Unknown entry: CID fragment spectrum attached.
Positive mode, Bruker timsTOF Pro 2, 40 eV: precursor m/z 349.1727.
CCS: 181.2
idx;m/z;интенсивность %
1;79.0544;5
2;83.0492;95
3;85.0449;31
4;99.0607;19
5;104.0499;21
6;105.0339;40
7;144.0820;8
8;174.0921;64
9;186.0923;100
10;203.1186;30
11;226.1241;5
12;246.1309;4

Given [M+H]+, one obtains M = 349.1727 - 1.0073 = 348.1654 Da.
Accurate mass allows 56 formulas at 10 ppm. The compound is C19H22F2N2O2 (+1.4 ppm, 9 rings plus double bonds).
Observed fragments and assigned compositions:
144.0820 C7H11FNO+, loss of C12H12FNO
105.0339 C7H5O+, loss of C12H18F2N2O
99.0607 C6H8F+, loss of C13H15FN2O2
85.0449 C5H6F+, loss of C14H17FN2O2
83.0492 C5H7O+, loss of C14H16F2N2O
79.0544 C6H7+, loss of C13H16F2N2O2
Portions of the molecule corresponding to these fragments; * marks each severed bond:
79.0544 *c1ccccc1
Output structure Cc1oc(-c2ccccc2)nc1CCNC(=O)CC1CCC(F)(F)C1, formula C19H22F2N2O2.
Record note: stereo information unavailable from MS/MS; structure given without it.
